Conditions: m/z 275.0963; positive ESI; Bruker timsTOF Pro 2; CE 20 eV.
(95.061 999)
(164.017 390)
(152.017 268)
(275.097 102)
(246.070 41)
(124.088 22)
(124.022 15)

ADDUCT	[M+H]+
FORMULA	C13H14N4OS
PRECURSOR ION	C13H15N4OS+
FRAGMENTS	164.017 C8H6NOS+, 152.017 C7H6NOS+, 95.061 C5H7N2+
RDBE	9
GROUPS	secondary amine; furan; pyrazole; thiazole
SMILES	n1cc(CNCc2cnc(-c3ccco3)s2)cn1C
